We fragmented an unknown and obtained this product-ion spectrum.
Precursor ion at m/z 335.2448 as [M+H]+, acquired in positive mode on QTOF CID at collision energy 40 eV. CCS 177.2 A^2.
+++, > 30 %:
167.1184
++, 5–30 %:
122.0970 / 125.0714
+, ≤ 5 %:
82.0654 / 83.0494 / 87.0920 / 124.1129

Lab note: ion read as [M+H]+, so M = 335.2448 - 1.0073 = 334.2375 Da.
10 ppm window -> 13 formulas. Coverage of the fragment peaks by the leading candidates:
C18H30N4O2 +1.9 ppm, 100%
C11H27FN10O +6.6 ppm, 100%
C14H26N10 +10.0 ppm, 13%
Rather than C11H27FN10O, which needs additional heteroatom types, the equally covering C18H30N4O2 is selected (+1.9 ppm, RDBE 6).
Here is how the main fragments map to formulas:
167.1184 C9H15N2O+, loss of C9H16N2O
125.0714 C6H9N2O+, loss of C12H22N2O
124.1129 C8H14N+, loss of C10H17N3O2
122.0970 C8H12N+, loss of C10H19N3O2
83.0494 C5H7O+, loss of C13H24N4O
Putative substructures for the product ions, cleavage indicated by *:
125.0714 *C(=O)NCC1CCN(*)C1
124.1129 *CC1CCN(C2CC2)C1
122.0970 *CC1CCN(C2CC2)C1
83.0494 *C(=O)C1CC1C
The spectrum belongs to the C18H30N4O2 compound CC1CC1C(=O)N1CCN(C(=O)NCC2CCN(C3CC3)C2)CC1.
